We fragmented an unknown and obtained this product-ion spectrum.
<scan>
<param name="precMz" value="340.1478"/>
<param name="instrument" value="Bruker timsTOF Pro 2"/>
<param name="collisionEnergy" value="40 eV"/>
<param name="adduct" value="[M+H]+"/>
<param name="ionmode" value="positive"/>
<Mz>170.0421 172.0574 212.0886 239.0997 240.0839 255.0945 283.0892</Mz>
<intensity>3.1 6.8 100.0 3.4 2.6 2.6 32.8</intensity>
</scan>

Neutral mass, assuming [M+H]+: 340.1478 - 1.0073 = 339.1405 Da.
Formula: C16H19F2N3O3, +3.2 ppm, RDBE 8 (one of 49 candidates at 10 ppm).
With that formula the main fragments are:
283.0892 C13H13F2N2O3+, loss of C3H7N
239.0997 C12H13F2N2O+, loss of C4H7NO2
212.0886 C11H12F2NO+, loss of C5H8N2O2
172.0574 C8H8F2NO+, loss of C8H12N2O2
170.0421 C8H6F2NO+, loss of C8H14N2O2
Observed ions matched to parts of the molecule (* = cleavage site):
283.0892 *C(=O)NC1CCCN(c2ccc(OC(F)F)cc2)C1=O
172.0574 *CN(*)c1ccc(OC(F)F)cc1
170.0421 *CN(*)c1ccc(OC(F)F)cc1
Compound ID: N-{1-[4-(difluoromethoxy)phenyl]-2-oxopiperidin-3-yl}azetidine-1-carboxamide; molecular formula C16H19F2N3O3; SMILES O=C(NC1CCCN(c2ccc(OC(F)F)cc2)C1=O)N1CCC1
